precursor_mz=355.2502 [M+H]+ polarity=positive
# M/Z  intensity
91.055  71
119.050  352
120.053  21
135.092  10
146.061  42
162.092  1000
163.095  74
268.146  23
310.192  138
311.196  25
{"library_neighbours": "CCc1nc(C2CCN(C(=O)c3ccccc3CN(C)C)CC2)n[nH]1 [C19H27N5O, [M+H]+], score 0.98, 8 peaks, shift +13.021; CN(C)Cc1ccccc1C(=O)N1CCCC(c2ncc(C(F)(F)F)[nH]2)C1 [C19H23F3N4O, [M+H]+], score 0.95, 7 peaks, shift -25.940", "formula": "C21H30N4O", "fragments": "310.192 C19H24N3O+; 162.092 C10H12NO+; 119.050 C8H7O+", "diagnostic_ions": "91.055 = benzyl/tropylium", "smiles": "CCCn1nccc1C1CCN(C(=O)c2ccccc2CN(C)C)CC1", "instrument": "Bruker timsTOF Pro 2", "collision_energy": "40 eV", "ccs": "194.5"}
